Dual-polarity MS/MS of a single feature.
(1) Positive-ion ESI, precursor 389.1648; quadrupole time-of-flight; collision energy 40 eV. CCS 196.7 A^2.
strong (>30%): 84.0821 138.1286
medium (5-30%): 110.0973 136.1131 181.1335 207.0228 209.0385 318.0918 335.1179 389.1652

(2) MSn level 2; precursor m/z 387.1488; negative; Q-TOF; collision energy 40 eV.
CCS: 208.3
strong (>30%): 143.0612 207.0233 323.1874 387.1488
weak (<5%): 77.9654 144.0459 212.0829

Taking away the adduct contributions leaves 388.1575 from 389.1648 as [M+H]+; 388.1561 from 387.1488 as [M-H]-.
Question: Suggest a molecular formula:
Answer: C19H24N4O3S
Question: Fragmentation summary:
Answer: from the [M-H]- precursor, 207.0233 C9H7N2O2S-; 143.0612 C9H7N2-
Question: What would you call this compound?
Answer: N-[1-(cyclopropylmethyl)piperidin-4-yl]-5-sulfamoylisoquinoline-1-carboxamide
Question: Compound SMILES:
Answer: NS(=O)(=O)c1cccc2c(C(=O)NC3CCN(CC4CC4)CC3)nccc12
